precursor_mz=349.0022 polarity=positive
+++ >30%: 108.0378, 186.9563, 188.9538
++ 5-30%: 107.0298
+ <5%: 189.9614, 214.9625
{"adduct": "[M+H]+", "formula": "C12H14BrFN2O2S", "smiles": "C(C#N)C(C)N(C)S(=O)(=O)c1cc(Br)c(F)cc1C", "instrument": "Bruker timsTOF Pro 2", "collision_energy": "40 eV", "ccs": "162.3"}
